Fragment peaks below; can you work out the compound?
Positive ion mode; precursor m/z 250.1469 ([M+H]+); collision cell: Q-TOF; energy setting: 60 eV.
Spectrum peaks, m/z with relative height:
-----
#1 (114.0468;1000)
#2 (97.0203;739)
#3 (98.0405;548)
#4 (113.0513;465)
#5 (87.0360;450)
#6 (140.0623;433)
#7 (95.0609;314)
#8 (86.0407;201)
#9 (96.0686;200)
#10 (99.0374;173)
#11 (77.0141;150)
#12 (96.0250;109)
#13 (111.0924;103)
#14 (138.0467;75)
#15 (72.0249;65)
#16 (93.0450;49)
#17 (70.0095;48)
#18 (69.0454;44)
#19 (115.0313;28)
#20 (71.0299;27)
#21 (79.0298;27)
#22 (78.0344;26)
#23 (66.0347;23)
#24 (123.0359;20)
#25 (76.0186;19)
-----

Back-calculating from [M+H]+, 250.1469 - 1.0073 yields a neutral mass of 249.1396 Da.
For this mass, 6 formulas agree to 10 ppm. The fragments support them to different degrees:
C11H23NO3S -1.0 ppm, 16%
C9H17F2N5O -2.0 ppm, 69%
C12H16FN5 +2.6 ppm, 100%
C11H21ClFN3 -4.7 ppm, 21%
C7H19N7OS +9.8 ppm, 44%
Fragment-based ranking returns C12H16FN5; error = +2.6 ppm, RDBE = 7.
Peak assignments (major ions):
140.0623 C6H7FN3+, loss of C6H10N2
114.0468 C4H5FN3+, loss of C8H12N2
99.0374 C4H4FN2+, loss of C8H13N3
97.0203 C4H2FN2+, loss of C8H15N3
95.0609 C5H7N2+, loss of C7H10FN3
Correct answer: CC(C)c1nccn1CCNc1ncc(F)cn1 with formula C12H16FN5
